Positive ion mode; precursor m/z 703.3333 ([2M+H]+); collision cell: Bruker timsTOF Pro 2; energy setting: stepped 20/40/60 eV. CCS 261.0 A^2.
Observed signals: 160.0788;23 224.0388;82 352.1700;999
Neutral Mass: 351.1617
Fragments: 224.0388 C10H10NO3S+
Formula: C17H25N3O3S
Smiles: CNCC1CCCN(S(=O)(=O)c2ccc(N3CCCC3=O)cc2)C1
Name: 1-[4-({3-[(methylamino)methyl]piperidin-1-yl}sulfonyl)phenyl]pyrrolidin-2-one
